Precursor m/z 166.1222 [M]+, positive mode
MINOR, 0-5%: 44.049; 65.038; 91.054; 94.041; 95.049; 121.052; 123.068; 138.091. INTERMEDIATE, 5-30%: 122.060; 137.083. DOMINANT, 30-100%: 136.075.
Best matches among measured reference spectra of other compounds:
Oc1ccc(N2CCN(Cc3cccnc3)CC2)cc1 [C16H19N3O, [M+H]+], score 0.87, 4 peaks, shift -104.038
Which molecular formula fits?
C10H16NO+
Molecule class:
Aniline and substituted anilines
Proposed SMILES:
CC[N+](C)(C)c1cccc(O)c1
Structure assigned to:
edrophonium
Instrument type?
Orbitrap ID-X
Collision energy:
60% (normalized)
